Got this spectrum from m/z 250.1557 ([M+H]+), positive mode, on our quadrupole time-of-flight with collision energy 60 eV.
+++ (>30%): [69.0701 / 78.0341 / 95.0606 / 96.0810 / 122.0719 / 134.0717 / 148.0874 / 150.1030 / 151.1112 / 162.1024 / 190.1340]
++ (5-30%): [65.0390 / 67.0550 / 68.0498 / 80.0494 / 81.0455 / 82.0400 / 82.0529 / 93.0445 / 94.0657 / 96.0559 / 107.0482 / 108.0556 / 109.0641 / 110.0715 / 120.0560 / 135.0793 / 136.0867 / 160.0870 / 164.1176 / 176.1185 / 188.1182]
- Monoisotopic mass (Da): 249.1477
- Candidate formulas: C10H20FN3O3 (-1.8 ppm), C13H19N3O2 (+2.8 ppm), C11H24NO3P (-3.8 ppm), C8H20ClN7 (+6.2 ppm); 5 CHNOPSFCl formulas within 10 ppm
- Assigned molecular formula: C13H19N3O2
- MS2 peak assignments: 190.1340 C11H16N3+, 122.0719 C6H8N3+, 69.0701 C5H9+
- Best-matching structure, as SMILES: COC(=O)C1CCc2nnc(C3CCCC3)n2C1
